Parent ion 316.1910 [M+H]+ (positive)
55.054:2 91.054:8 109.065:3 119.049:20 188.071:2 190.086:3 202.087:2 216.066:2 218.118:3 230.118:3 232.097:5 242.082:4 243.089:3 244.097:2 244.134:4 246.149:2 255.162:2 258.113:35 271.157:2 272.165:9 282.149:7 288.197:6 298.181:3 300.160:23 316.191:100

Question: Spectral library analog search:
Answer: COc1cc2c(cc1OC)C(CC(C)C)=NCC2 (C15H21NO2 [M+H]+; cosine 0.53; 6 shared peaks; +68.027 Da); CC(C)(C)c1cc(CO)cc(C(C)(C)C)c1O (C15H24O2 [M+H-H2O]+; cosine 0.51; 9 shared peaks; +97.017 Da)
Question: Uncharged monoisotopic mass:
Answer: 315.1834
Question: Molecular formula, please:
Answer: C19H25NO3
Question: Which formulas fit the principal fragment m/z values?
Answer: 300.160 C18H22NO3+, 288.197 C18H26NO2+, 282.149 C18H20NO2+, 272.165 C17H22NO2+, 258.113 C15H16NO3+, 232.097 C13H14NO3+, 119.049 C8H7O+, 91.054 C7H7+
Question: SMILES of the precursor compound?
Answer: N12CCc3cc(OC)c(OC)cc3C1=CC(=O)C(CC(C)C)C2
Question: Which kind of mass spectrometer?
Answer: Orbitrap ID-X
Question: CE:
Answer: stepped or merged NCE 20/60
